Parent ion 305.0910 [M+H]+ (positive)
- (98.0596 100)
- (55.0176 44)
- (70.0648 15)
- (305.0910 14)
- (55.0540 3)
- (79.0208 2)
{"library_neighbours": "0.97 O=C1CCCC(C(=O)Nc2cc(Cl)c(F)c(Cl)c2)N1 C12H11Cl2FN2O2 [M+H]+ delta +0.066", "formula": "C13H12F4N2O2", "smiles": "O=C1CCCC(C(=O)Nc2ccc(F)c(C(F)(F)F)c2)N1", "instrument": "Orbitrap ID-X", "collision_energy": "stepped or merged NCE 20/30/60"}
